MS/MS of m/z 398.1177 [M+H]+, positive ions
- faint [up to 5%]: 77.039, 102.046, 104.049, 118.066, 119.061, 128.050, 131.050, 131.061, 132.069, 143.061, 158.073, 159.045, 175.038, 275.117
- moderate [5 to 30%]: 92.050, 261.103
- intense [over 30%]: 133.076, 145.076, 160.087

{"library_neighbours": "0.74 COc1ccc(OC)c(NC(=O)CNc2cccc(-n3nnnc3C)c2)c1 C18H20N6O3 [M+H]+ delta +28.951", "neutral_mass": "397.1096", "formula": "C20H19N3O4S", "fragments": "160.087 C9H10N3+; 145.076 C9H9N2+; 133.076 C8H9N2+; 119.061 C7H7N2+", "smiles": "Cn1c(CNC(=O)c2oc3ccccc3c2CS(C)(=O)=O)nc2ccccc21", "instrument": "Bruker timsTOF Pro 2", "collision_energy": "60 eV", "ccs": "189.2"}
